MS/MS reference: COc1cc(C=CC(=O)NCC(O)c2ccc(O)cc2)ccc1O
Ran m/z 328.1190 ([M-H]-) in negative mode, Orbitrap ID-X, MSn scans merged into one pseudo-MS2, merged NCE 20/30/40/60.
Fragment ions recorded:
Product m/z|Abund %|label
104.0267|7|C7H4O-
105.0346|4|C7H5O-
132.0216|22|C8H4O2-
133.0294|69|C8H5O2-
133.0533|29|C8H7NO-
134.0373|20|C8H6O2-
135.0452|7|C8H7O2-
149.0608|5|C9H9O2-
160.0166|6|C9H4O3-
160.0404|5|C9H6NO2-
161.0243|100|C9H5O3-
175.0400|5|C10H7O3-
252.0782|3|
295.0833|10|
310.1068|63|
328.1170|4|
